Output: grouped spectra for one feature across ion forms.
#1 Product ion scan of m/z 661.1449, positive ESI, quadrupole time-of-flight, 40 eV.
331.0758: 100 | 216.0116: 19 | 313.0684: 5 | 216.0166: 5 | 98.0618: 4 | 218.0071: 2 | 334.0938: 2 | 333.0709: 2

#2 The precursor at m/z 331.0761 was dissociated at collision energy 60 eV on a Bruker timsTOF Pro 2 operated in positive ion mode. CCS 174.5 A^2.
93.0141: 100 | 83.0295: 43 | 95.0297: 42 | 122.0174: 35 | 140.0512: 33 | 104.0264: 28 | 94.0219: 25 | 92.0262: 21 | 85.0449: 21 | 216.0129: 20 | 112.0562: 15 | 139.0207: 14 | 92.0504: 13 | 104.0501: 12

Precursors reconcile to 330.0688 from 661.1449 as [2M+H]+; 330.0688 from 331.0761 as [M+H]+.
What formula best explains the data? C13H15FN2O5S. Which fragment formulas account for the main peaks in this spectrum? from the [2M+H]+ precursor, 331.0758 C13H16FN2O5S+; 98.0618 C5H8NO+. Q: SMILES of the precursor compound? CNS(=O)(=O)c1cc(C(=O)N2CCC(C(=O)O)C2)ccc1F.
